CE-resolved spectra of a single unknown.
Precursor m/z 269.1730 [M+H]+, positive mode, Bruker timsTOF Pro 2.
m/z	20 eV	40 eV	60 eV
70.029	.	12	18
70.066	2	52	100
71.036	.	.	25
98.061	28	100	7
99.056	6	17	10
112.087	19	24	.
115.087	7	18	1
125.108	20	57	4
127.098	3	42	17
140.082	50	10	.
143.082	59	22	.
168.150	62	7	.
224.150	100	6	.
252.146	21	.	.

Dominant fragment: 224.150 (C10H18N5O+) at low energy, 70.066 (C4H8N+) at high energy.
fragments: 252.146 C11H18N5O2+; 224.150 C10H18N5O+; 143.082 C6H11N2O2+; 127.098 C5H11N4+; 115.087 C5H11N2O+; 99.056 C4H7N2O+; 98.061 C5H8NO+; 71.036 CH3N4+
formula: C11H20N6O2
smiles: CC(C)(C)c1nnnn1C(C)C(=O)NC(C)C(N)=O
